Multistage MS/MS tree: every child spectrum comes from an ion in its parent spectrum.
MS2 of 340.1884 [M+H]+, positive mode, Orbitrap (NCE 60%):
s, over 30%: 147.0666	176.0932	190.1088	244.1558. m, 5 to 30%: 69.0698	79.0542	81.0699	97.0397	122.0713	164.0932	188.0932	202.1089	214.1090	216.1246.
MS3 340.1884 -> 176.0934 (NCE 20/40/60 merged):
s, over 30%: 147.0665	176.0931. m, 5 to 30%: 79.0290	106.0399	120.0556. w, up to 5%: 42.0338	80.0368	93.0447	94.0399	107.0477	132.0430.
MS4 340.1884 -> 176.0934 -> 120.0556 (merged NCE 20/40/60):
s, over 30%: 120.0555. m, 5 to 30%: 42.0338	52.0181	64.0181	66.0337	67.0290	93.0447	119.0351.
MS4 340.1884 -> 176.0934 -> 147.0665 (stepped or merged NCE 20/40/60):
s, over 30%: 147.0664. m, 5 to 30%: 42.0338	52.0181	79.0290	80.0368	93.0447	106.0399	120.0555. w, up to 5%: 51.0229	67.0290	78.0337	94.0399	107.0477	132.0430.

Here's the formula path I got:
C17H22N7O+ -(C9H12N2O)-> C8H10N5+ -(C2H4N2)-> C6H6N3+
C17H22N7O+ -(C9H12N2O)-> C8H10N5+ -(CH3N)-> C7H7N4+
Question: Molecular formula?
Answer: C17H21N7O
Question: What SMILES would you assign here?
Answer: Cc1nc(N2CCC(Cn3cnccc3=O)CC2)c2cnn(C)c2n1
